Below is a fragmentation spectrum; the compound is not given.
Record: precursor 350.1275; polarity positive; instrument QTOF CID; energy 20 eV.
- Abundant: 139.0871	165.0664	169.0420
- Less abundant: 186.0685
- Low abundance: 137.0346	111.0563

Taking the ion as [M+H]+, the neutral mass is 350.1275 - 1.0073 = 349.1202 Da.
Accurate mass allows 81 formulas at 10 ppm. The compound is C17H20ClN3O3 (+2.6 ppm, 9 rings plus double bonds).
Assign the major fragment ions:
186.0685 C9H13ClNO+, loss of C8H8N2O2
169.0420 C9H10ClO+, loss of C8H11N3O2
165.0664 C8H9N2O2+, loss of C9H12ClNO
139.0871 C7H11N2O+, loss of C10H10ClNO2
Fragmentation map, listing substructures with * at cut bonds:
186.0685 *NC(COC)c1ccc(Cl)cc1
169.0420 *C(COC)c1ccc(Cl)cc1
165.0664 *C(=O)Nc1cccn(CC)c1=O
139.0871 *Nc1cccn(CC)c1=O
Structure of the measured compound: 1-[1-(4-chlorophenyl)-2-methoxyethyl]-3-(1-ethyl-2-oxo-1,2-dihydropyridin-3-yl)urea, C17H20ClN3O3, CCn1cccc(NC(=O)NC(COC)c2ccc(Cl)cc2)c1=O.
